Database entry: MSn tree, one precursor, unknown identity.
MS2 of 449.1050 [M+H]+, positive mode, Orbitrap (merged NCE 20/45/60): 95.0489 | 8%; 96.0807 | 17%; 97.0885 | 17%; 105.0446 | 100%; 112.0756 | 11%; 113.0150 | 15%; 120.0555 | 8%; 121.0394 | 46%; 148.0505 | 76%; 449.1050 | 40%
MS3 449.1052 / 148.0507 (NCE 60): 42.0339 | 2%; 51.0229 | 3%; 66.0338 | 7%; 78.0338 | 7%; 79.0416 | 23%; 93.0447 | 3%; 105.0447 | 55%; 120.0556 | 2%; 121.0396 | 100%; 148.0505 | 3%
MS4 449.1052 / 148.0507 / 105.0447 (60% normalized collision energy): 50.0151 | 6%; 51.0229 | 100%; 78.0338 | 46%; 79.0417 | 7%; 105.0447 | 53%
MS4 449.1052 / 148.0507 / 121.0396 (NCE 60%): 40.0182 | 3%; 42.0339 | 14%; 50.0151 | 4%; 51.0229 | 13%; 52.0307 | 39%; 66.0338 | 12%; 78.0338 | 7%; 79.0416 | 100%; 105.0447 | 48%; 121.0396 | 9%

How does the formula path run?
C20H22ClN4O4S+, minus C13H16ClNO3S gives C7H6N3O+, minus CHNO gives C6H5N2+
C20H22ClN4O4S+, minus C13H16ClNO3S gives C7H6N3O+, minus CHN gives C6H5N2O+
formula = C20H21ClN4O4S
smiles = COc1ccc(Cl)cc1S(=O)(=O)NC1(c2nc(-c3ccncc3)no2)CCCCC1
